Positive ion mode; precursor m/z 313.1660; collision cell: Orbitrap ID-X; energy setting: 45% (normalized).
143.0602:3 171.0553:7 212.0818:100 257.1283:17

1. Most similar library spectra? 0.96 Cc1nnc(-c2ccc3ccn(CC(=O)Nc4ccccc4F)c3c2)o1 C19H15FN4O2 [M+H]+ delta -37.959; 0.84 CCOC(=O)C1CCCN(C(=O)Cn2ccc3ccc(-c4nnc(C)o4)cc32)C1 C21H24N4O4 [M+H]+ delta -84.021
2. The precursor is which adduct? [M+H]+
3. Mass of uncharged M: 312.1586
4. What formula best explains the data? C17H20N4O2
5. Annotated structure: c1(C)nnc(-c2ccc3ccn(CC(=O)N(CC)CC)c3c2)o1
